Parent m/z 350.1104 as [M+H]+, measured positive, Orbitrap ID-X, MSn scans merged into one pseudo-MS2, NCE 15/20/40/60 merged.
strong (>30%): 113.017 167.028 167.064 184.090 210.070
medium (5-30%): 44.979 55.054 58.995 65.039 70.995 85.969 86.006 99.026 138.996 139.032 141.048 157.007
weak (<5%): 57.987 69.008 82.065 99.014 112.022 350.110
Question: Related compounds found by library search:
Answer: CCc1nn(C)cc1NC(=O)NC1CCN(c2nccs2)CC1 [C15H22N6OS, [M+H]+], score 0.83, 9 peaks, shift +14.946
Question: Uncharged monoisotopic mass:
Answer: 349.1031
Question: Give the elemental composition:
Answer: C15H19N5OS2
Question: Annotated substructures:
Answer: urea, piperidine, thiazole
Question: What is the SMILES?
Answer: c1csc(N2CCC(NC(=O)Nc3nc(C4CC4)cs3)CC2)n1
